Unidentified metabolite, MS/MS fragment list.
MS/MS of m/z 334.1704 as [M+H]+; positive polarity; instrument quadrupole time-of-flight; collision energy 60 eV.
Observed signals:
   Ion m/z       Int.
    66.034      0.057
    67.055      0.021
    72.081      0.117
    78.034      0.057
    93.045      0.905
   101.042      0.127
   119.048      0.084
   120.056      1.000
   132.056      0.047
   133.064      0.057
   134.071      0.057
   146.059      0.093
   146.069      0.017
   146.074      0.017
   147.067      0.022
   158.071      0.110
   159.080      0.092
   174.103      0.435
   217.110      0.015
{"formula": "C16H23N5OS", "smiles": "c1ccn2c(C(NC(=O)NC3CCCSC3)C(C)C)nnc2c1", "name": "3-(2-methyl-1-{[1,2,4]triazolo[4,3-a]pyridin-3-yl}propyl)-1-(thian-3-yl)urea"}
